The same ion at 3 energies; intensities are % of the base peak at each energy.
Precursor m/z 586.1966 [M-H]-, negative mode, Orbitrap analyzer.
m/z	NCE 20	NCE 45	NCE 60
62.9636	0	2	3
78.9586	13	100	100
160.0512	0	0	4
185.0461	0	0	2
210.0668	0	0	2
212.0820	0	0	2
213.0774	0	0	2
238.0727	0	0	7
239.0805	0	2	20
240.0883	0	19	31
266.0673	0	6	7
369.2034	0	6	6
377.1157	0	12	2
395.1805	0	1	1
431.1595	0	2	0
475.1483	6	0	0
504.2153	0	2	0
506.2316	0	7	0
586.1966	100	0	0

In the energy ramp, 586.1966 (C26H30FN7O6P-) starts as the base peak and 78.9586 (O3P-) ends as it.
Fragments	78.9586 O3P-
Formula	C26H31FN7O6P
Class	Diazanaphthalenes / Benzodiazines
Smiles	CCN(CCCOc1ccc2c(Nc3cc(CC(=O)Nc4cccc(F)c4)[nH]n3)ncnc2c1)CCOP(=O)(O)O
Name	Barasertib
